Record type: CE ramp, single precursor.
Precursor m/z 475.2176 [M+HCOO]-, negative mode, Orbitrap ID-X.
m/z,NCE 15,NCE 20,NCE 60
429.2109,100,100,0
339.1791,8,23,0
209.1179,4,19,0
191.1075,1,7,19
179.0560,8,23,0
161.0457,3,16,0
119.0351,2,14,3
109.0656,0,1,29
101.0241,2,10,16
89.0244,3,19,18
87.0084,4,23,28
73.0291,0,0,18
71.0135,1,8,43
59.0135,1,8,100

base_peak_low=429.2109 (C21H33O9-); base_peak_high=59.0135 (C2H3O2-)
MS2 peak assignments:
429.2109 C21H33O9-, 209.1179 C12H17O3-, 191.1075 C12H15O2-, 179.0560 C6H11O6-, 161.0457 C6H9O5-, 119.0351 C4H7O4-, 109.0656 C7H9O-, 101.0241 C4H5O3-
Molecular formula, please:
C21H34O9
Predicted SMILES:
CC1=C2CC(O)(C(C)(C)O)C(OC3OC(CO)C(O)C(O)C3O)CC(C)C2CC1=O
